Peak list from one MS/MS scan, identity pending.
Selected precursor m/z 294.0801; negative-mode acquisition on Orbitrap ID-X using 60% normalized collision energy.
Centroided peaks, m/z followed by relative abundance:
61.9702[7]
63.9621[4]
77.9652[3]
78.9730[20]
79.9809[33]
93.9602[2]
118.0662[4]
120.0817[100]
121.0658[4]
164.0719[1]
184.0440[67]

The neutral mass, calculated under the [M-H]- assumption, is 294.0801 + 1.0073 = 295.0874 Da.
Note: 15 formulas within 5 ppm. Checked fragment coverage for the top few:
C9H18ClN5O2S +1.4 ppm, 99%
C15H10FN5O +1.5 ppm, 72%
C14H17NO4S -1.5 ppm, 100%
C8H18N5O3PS +2.0 ppm, 100%
Coverage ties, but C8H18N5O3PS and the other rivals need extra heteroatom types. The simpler C14H17NO4S is right (-1.5 ppm; RDBE 7).
Fragment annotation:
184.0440 C8H10NO2S-, loss of C6H6O2
79.9809 H2NO2S-, loss of C14H14O2
78.9730 HNO2S-, loss of C14H15O2
77.9652 NO2S-, loss of C14H16O2
63.9621 O2S-, loss of C14H16NO2
61.9702 NOS-, loss of C14H16O3
It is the C14H17NO4S compound drawn as c1c(S(=O)(=O)NC2C=CC(C(=O)O)C2)ccc(C)c1C.
